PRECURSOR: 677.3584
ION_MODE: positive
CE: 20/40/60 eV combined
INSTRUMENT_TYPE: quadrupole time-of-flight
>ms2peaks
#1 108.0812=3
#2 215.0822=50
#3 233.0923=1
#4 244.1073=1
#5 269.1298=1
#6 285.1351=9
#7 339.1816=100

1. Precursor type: [2M+H]+
2. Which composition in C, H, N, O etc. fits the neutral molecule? C19H22N4O2
3. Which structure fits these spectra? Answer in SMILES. COc1ccc(C)cc1-n1ccc(C(=O)N(CCC#N)CC2CC2)n1
